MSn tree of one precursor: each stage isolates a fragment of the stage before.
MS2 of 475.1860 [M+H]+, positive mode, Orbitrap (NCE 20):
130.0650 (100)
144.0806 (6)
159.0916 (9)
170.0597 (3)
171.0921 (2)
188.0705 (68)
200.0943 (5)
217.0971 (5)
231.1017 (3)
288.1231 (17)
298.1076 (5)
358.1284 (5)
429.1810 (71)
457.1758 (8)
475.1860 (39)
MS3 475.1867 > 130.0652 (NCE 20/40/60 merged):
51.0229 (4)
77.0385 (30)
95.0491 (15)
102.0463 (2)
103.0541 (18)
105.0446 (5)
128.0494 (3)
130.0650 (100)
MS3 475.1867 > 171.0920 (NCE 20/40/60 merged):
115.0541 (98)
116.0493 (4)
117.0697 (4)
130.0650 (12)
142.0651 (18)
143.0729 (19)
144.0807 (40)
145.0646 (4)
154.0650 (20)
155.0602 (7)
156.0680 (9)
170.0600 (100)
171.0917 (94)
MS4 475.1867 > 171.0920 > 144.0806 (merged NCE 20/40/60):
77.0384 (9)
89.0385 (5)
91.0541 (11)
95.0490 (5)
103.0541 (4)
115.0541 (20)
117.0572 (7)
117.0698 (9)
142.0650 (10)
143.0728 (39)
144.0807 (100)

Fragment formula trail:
C27H27N2O6+ -(C18H19NO6)-> C9H8N+
C27H27N2O6+ -(C16H16O6)-> C11H11N2+ -(CHN)-> C10H10N+
Q: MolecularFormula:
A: C27H26N2O6
Q: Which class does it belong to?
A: Carboxylic acids and derivatives
Q: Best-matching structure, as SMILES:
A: C(c1c[nH]c2ccccc12)C(NC(=O)COc1ccc2c3c(c(=O)oc2c1C)CCCC3)C(=O)O
Q: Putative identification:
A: EiM07-17243
